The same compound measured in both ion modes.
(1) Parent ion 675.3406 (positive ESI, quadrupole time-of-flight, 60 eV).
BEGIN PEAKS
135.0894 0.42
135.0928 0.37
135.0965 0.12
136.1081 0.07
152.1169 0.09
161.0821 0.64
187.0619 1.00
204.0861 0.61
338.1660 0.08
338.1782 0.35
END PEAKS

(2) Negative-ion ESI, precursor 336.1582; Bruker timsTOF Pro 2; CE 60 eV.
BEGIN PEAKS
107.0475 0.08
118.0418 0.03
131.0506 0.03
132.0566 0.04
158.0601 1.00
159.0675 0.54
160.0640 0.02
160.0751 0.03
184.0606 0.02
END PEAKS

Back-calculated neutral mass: 337.1667 from 675.3406 as [2M+H]+; 337.1655 from 336.1582 as [M-H]-.
Assigned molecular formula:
C17H19N7O
For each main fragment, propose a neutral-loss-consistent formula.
from the [M-H]- precursor, 159.0675 C8H7N4-; 132.0566 C7H6N3-; 118.0418 C6H4N3-
Molecular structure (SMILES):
Cn1ncc2c1CCCC2NC(=O)Nc1ccc(-n2cccn2)nc1
